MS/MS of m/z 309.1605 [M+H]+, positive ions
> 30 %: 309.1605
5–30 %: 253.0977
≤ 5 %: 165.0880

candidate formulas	C12H20N8S (+0.2 ppm), C16H21FN2O3 (-1.3 ppm), C10H22FN6O2P (+2.1 ppm), C18H25ClO2 (-3.5 ppm), C9H18F2N8O2 (+3.7 ppm); 15 CHNOPSFCl formulas within 5 ppm
formula	C12H20N8S
precursor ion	C12H21N8S+
fragments	253.0977 C8H13N8S+
rdbe	7
smiles	CCC(C)Nc1nc(N(C)C)nc(-n2cnc(SC)n2)n1
name	N4-(BUTAN-2-YL)-N2,N2-DIMETHYL-6-[3-(METHYLSULFANYL)-1H-1,2,4-TRIAZOL-1-YL]-1,3,5-TRIAZINE-2,4-DIAMINE
instrument	Orbitrap ID-X
collision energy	NCE 20%
